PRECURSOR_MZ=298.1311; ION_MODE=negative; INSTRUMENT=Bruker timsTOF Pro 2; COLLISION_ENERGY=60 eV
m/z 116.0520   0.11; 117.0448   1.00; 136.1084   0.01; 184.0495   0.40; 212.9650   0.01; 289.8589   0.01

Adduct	[M-H]-
Candidate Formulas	C15H17N5O2 (+0.5 ppm), C10H18ClN9 (+3.4 ppm), C10H17F4N5O (+4.9 ppm); 25 CHNOPSFCl formulas within 10 ppm
Formula	C15H17N5O2
Precursor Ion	C15H16N5O2-
Groups	alcohol; benzene ring; pyrimidine
Smiles	O=c1c2nnn(-c3ccccc3)c2ncn1CC(O)C(C)C
